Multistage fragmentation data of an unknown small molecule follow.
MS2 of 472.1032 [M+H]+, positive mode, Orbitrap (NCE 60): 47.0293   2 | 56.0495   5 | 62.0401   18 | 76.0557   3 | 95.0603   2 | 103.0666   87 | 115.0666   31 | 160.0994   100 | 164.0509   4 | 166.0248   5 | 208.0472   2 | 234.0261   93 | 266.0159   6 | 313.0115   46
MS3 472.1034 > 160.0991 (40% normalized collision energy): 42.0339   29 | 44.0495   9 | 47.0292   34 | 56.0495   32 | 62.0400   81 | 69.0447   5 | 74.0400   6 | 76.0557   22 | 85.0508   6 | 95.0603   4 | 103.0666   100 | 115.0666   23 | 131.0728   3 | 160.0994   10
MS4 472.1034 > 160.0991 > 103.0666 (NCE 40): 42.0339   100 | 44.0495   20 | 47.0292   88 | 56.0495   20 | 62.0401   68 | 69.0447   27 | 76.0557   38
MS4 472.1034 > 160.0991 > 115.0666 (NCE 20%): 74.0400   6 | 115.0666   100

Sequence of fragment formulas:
C17H20F2N7O3S2+ -(C12H9FN2O3S2)-> C5H11FN5+ -(CH3N3)-> C4H8FN2+
C17H20F2N7O3S2+ -(C12H9FN2O3S2)-> C5H11FN5+ -(H3N3)-> C5H8FN2+
1. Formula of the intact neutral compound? C17H19F2N7O3S2
2. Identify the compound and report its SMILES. Cc1nc(NC(=O)NCCc2nnn(CCF)n2)sc1-c1ccc(S(C)(=O)=O)c(F)c1
3. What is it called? NVP-QAV-572
